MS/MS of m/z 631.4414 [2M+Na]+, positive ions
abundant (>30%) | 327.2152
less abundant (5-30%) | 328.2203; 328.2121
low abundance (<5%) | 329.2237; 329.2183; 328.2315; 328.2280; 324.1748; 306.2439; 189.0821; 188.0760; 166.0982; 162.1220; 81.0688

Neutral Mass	304.2263
Formula	C17H28N4O
Fragments	327.2152 C17H28N4NaO+
Smiles	CCc1nn(C)cc1CNC(=O)N1CC(C)C2CCCCC21
Instrument	Bruker timsTOF Pro 2
Collision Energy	60 eV
Ccs	252.9
